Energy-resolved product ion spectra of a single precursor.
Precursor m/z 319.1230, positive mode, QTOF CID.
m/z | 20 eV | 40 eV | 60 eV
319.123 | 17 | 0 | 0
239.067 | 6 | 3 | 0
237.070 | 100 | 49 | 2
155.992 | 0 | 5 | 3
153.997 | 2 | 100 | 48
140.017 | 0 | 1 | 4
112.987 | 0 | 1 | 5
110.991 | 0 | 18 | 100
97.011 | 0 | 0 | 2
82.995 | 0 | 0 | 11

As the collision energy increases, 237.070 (C11H13N2O2S+) gives way to 110.991 (C5H3OS+) as the dominant ion.
- Name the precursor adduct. [M+H]+
- Fragment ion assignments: 237.070 C11H13N2O2S+; 153.997 C6H4NO2S+; 110.991 C5H3OS+; 82.995 C4H3S+
- From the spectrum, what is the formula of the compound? C15H18N4O2S
- Which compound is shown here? 5-{2-[(4-methyl-1H-pyrazol-1-yl)methyl]pyrrolidine-1-carbonyl}thiophene-2-carboxamide
- What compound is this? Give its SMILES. Cc1cnn(CC2CCCN2C(=O)c2ccc(C(N)=O)s2)c1
